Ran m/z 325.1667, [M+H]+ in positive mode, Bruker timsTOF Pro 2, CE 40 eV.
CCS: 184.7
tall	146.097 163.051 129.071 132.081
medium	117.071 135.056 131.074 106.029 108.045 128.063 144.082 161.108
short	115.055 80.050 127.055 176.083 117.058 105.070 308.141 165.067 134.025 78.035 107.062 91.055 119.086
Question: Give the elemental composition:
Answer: C18H20N4O2
Question: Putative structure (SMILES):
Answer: CNC(=O)c1ccc(C(=O)NCC2NCCc3ccccc32)cn1
Question: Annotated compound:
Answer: N2-methyl-N5-[(1,2,3,4-tetrahydroisoquinolin-1-yl)methyl]pyridine-2,5-dicarboxamide
